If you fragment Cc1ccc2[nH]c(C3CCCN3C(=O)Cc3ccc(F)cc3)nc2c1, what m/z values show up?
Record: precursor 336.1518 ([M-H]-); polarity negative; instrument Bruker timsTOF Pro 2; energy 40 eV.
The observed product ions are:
200.1193: 100; 131.0609: 21; 172.0880: 11; 198.1040: 3
Collision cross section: 183.9
